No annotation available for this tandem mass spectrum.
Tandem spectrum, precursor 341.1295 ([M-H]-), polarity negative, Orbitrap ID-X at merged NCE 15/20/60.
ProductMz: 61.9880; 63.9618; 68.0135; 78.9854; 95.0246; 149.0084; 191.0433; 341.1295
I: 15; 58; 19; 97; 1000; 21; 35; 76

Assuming [M-H]-, what neutral mass results? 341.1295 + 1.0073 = 342.1368 Da.
5 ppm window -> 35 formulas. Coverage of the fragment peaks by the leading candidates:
C11H23FN4O5S -1.6 ppm, 97%
C14H22N4O4S +1.8 ppm, 96%
C12H27N2O5PS -3.1 ppm, 96%
Equal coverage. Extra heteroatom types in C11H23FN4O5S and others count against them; C14H22N4O4S stands (+1.8 ppm, RDBE 6).
Diagnostic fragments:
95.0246 C4H3N2O-, loss of C10H18N2O3S
78.9854 CH3O2S-, loss of C13H18N4O2
63.9618 O2S-, loss of C14H21N4O2
Matched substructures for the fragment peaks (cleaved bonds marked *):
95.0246 *Oc1ncccn1
78.9854 *S(C)(=O)=O
Structure: CN(CC(=O)NC1CCC(Oc2ncccn2)CC1)S(C)(=O)=O (C14H22N4O4S).
